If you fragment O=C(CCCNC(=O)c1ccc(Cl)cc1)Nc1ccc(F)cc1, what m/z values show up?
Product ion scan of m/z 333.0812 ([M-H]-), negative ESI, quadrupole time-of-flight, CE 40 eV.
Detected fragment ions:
# Major (over 30%)
110.042	111.002
# Moderate (5 to 30%)
194.038	154.007	222.033
# Minor (up to 5%)
90.035	204.022
